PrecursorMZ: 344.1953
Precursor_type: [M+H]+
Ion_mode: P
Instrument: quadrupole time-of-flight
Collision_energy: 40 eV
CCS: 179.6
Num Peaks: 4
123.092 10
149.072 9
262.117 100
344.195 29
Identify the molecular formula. C17H24F3N3O. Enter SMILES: O=C(c1cnc2n1CCCC2)N(CCC(F)(F)F)C1CCCCC1.
